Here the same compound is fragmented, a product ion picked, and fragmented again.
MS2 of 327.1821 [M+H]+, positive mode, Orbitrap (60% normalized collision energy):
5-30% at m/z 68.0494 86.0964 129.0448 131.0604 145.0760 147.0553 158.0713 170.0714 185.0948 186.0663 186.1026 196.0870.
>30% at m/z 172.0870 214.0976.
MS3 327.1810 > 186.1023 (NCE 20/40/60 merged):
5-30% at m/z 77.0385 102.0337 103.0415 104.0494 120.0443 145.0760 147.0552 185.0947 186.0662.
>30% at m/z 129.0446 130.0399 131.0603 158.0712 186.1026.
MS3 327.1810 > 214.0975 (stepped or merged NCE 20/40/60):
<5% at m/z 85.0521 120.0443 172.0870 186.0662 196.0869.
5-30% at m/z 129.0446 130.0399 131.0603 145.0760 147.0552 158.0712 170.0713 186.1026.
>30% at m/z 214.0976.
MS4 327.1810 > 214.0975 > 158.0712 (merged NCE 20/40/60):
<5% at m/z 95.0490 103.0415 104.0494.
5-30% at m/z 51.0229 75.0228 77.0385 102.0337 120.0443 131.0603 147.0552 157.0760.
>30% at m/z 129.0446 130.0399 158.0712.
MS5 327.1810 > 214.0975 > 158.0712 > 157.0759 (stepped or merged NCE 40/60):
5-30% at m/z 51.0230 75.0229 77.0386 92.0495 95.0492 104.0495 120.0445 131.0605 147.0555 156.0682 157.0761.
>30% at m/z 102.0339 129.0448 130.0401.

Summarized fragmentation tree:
C18H23N4O2+ -(C7H11NO2)-> C11H12N3+
C18H23N4O2+ -(C6H11NO)-> C12H12N3O+ -(C3H4O)-> C9H8N3+
FORMULA: C18H22N4O2
SMILES: O=C(C1CN(c2cnc3ccccc3n2)CCO1)N1CCCCC1
